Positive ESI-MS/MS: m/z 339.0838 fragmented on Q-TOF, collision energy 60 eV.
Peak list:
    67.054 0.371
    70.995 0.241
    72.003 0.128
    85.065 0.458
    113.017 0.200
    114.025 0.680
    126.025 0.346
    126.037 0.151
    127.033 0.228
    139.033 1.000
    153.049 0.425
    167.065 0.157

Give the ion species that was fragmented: [M+H]+
Identify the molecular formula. C15H18N2O3S2
Annotated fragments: 153.049 C7H9N2S+, 139.033 C6H7N2S+, 114.025 C4H6N2S+, 85.065 C5H9O+, 67.054 C5H7+
Proposed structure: O=S(=O)(Cc1csc(NCC2CCCO2)n1)c1ccccc1
